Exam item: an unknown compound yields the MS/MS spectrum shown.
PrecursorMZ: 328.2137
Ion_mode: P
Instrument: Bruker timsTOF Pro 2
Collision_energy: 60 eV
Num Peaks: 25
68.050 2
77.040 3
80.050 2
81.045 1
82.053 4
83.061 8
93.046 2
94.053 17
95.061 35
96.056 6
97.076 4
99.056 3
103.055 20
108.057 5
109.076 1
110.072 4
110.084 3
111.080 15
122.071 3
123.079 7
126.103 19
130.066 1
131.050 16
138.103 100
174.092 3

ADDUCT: [M+H]+
NEUTRAL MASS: 327.2059
PRECURSOR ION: C18H26N5O+
FRAGMENTS: 138.103 C7H12N3+; 126.103 C6H12N3+; 103.055 C8H7+; 95.061 C5H7N2+; 94.053 C5H6N2+
FORMULA: C18H25N5O
RDBE: 9
GROUPS: lactam; tertiary amine; aniline nitrogen; benzene ring; imidazole
SMILES: CN(C)c1ncc(CN2CCNC(=O)CC2c2ccccc2)n1C
